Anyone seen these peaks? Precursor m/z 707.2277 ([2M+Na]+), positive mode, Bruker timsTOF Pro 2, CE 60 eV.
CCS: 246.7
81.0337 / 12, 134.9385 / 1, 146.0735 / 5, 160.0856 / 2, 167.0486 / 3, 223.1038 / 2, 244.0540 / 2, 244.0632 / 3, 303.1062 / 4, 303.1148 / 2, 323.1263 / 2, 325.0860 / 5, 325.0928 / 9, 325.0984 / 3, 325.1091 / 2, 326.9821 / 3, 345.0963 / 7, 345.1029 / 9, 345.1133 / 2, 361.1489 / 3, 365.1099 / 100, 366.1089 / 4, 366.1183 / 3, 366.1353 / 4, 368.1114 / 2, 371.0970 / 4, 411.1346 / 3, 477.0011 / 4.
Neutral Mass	342.1191
Formula	C16H17F3N2O3
Groups	methoxy; urea; benzene ring; furan; aryl fluoride
Smiles	c1(CN(C)C(=O)NC(c2ccc(OC)c(F)c2)C(F)F)ccco1
